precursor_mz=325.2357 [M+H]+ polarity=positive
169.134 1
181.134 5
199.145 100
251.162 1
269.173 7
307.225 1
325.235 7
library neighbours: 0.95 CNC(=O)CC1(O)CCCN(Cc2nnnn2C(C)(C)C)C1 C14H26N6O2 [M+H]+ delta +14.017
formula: C15H28N6O2
fragments: 269.173 C11H21N6O2+; 199.145 C10H19N2O2+; 181.134 C10H17N2O+
smiles: CN(C)C(=O)CC1(O)CCCN(Cc2nnnn2C(C)(C)C)C1
instrument: Bruker timsTOF Pro 2
collision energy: 20 eV
ccs: 179.1
